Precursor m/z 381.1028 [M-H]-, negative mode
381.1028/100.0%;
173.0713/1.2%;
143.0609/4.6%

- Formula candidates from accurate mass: C19H18N4O3S (+0.3 ppm), C11H26Cl2FN4O3P (-0.7 ppm), C14H25Cl2N4O2P (+2.2 ppm), C17H23N2O4PS (-4.0 ppm); 73 CHNOPSFCl formulas within 5 ppm
- Molecular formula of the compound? C19H18N4O3S
- Enter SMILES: O=C1CCCc2cc(NS(=O)(=O)c3cnn(-c4ccccc4)c3)ccc2N1
- MS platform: Orbitrap ID-X
- Which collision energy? NCE 20
